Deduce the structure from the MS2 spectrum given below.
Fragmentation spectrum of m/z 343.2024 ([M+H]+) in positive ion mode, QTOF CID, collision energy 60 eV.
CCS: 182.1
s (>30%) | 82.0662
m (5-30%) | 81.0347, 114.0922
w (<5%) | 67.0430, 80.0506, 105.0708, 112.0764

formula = C20H26N2O3
smiles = CN1CC(OC)CC1C(=O)N(Cc1cccc(C)c1)Cc1ccco1
